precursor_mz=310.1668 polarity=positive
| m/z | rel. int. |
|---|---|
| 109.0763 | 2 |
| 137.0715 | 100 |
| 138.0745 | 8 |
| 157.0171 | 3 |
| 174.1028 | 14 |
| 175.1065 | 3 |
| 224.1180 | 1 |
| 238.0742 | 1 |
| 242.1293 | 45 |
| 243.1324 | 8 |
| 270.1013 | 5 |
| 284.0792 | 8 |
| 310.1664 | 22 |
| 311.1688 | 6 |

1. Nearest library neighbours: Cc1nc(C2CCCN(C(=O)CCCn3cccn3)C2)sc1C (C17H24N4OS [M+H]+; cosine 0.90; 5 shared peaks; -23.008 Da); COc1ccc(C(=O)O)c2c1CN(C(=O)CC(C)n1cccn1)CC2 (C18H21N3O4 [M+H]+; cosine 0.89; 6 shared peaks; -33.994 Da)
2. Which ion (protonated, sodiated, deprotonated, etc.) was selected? [M+H]+
3. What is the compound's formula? C17H19N5O
4. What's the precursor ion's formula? C17H20N5O+
5. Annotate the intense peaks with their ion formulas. 242.1293 C14H16N3O+; 174.1028 C10H12N3+; 137.0715 C7H9N2O+
6. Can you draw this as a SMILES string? Cc1ccccc1-n1nccc1NC(=O)CCCn1cccn1
7. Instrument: Bruker timsTOF Pro 2
8. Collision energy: 20 eV
9. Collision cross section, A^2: 167.0
